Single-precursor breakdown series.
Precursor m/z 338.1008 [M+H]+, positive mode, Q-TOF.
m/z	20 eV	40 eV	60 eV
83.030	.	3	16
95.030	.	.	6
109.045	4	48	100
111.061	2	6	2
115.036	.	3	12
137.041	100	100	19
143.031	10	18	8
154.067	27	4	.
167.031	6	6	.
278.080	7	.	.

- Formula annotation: C17H14F3NO3
- Identified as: 3-(2,4-difluorophenyl)-3-[(3-fluoro-2-methylphenyl)formamido]propanoic acid
- Elucidated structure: Cc1c(F)cccc1C(=O)NC(CC(=O)O)c1ccc(F)cc1F
